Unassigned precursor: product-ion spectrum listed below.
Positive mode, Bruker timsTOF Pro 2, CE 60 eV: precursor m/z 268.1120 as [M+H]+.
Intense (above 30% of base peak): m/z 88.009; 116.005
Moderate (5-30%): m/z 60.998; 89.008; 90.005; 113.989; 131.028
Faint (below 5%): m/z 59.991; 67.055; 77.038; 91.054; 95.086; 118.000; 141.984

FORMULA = C12H17N3O2S
NAME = 1-[(cyclohex-3-en-1-yl)methyl]-3-(5-methoxy-1,3-thiazol-2-yl)urea
SMILES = COc1cnc(NC(=O)NCC2CC=CCC2)s1
